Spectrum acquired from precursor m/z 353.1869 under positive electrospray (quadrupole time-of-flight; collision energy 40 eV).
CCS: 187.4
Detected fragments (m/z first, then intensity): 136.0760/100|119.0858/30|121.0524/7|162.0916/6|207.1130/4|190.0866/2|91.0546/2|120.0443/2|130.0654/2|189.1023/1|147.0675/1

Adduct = [M+H]+
Formula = C21H24N2O3
Smiles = COc1ccccc1N1CCC(NC(=O)Cc2cc(C)ccc2C)C1=O
Name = 2-(2,5-dimethylphenyl)-N-[1-(2-methoxyphenyl)-2-oxopyrrolidin-3-yl]acetamide
